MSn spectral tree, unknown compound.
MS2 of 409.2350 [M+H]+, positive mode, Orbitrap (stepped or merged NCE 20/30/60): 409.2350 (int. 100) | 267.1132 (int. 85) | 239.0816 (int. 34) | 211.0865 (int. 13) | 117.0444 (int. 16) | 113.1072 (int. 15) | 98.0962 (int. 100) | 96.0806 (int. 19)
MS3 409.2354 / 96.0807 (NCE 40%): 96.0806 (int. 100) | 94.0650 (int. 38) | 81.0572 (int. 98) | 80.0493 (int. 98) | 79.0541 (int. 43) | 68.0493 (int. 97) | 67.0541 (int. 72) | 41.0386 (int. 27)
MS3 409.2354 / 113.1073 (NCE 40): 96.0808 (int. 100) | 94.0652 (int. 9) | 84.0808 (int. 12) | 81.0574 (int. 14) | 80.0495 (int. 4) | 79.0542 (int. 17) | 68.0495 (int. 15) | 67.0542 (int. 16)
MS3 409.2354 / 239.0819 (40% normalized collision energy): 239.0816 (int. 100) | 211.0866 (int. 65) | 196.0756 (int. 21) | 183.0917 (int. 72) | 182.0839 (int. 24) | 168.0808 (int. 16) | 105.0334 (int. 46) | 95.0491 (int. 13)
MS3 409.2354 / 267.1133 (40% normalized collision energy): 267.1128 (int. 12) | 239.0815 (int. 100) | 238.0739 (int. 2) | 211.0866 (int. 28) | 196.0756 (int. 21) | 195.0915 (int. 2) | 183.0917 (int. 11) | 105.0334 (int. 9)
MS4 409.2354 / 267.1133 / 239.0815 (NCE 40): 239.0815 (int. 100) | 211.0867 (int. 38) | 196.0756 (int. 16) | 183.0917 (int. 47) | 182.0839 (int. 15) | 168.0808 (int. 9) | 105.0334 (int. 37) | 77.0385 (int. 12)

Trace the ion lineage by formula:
C22H29N6O2+, minus C16H19N5O2 gives C6H10N+
C22H29N6O2+, minus C16H16N4O2 gives C6H13N2+
Q: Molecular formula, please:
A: C22H28N6O2
Q: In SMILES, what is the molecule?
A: CCOc1cc(CNCC2CCNCC2)ccc1Oc1nnnn1-c1ccccc1
Q: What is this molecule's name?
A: N-{3-ethoxy-4-[(1-phenyl-1H-tetraazol-5-yl)oxy]benzyl}-N-(4-piperidinylmethyl)amine
